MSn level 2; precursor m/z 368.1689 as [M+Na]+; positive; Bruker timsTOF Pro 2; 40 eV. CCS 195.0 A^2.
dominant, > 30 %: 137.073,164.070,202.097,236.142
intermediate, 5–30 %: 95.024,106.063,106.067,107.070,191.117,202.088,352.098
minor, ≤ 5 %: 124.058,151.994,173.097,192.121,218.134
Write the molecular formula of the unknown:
C17H23N5O3
Tentative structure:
n1cn(C(C)C)cc1C(=O)N1CCOC(C)C1c1nc(C2CC2)no1
